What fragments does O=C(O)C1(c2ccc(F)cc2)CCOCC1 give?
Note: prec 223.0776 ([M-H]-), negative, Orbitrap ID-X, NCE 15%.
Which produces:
+++ [> 30 %] | 133.0453, 163.0557, 177.0712
++ [5–30 %] | 59.0133, 97.0289, 111.0246, 135.0609, 175.0557, 179.0870, 191.0505, 223.0767
+ [≤ 5 %] | 145.0452
